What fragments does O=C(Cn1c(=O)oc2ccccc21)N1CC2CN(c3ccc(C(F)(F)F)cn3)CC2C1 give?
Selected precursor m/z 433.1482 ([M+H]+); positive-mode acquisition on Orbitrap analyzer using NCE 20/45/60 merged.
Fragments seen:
[44.0493, 0.023] C2H6N+
[58.0648, 0.033] C3H8N+
[77.0383, 0.034] C6H5+
[95.0487, 0.187] C6H7O+
[104.0490, 0.052] C7H6N+
[105.0441, 0.081] C6H5N2+
[128.0301, 0.236] C6H4F2N+
[148.0389, 0.734] C8H6NO2+
[155.0851, 0.052]
[170.0643, 0.040] C8H8F2N2+
[178.0495, 0.022] C9H8NO3+
[189.0630, 0.038] C8H8F3N2+
[203.0814, 0.032] C11H11N2O2+
[218.1083, 0.026] C12H13FN3+
[238.1148, 0.031] C12H14F2N3+
[258.1214, 0.117] C12H15F3N3+
[393.1349, 0.050] C21H18FN4O3+
[413.1421, 0.861] C21H19F2N4O3+
[433.1480, 1.000] C21H20F3N4O3+
